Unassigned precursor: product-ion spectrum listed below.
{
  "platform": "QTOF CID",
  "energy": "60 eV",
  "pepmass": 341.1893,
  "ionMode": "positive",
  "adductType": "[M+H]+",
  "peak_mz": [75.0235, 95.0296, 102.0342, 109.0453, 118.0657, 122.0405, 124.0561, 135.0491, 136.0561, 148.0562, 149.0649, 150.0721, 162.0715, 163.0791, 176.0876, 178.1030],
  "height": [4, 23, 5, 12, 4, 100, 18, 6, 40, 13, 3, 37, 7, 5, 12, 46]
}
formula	C18H21FN6
smiles	CCc1cc(NC2CCCN(c3ccccc3F)C2)n2ncnc2n1
name	N-{5-ethyl-[1,2,4]triazolo[1,5-a]pyrimidin-7-yl}-1-(2-fluorophenyl)piperidin-3-amine
